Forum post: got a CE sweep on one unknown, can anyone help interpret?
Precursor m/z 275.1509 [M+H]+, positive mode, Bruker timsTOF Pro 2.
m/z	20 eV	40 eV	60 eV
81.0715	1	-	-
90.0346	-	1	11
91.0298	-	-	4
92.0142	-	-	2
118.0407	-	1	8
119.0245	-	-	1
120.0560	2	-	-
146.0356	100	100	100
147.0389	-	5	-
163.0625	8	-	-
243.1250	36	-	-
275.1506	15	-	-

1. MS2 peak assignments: 243.1250 C13H15N4O+; 146.0356 C7H4N3O+; 90.0346 C6H4N+
2. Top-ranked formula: C14H18N4O2
3. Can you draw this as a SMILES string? COC1CCCCC1NC(=O)c1cnn2ncccc12
